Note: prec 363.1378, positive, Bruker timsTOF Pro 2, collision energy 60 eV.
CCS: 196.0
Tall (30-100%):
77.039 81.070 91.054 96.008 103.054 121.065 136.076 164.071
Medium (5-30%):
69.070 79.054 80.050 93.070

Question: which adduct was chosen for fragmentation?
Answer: [M+H]+
Question: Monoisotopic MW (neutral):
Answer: 362.1300
Question: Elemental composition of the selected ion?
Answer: C18H23N2O4S+
Question: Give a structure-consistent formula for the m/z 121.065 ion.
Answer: C8H9O+
Question: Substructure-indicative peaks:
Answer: 91.054 = benzyl/tropylium; 77.039 = phenyl
Question: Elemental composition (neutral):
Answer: C18H22N2O4S
Question: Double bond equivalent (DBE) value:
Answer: 9
Question: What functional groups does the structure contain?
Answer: amide; benzene ring
Question: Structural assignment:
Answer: CC(NC(=O)c1coc(C2CCCC2)n1)c1ccc(S(C)(=O)=O)cc1
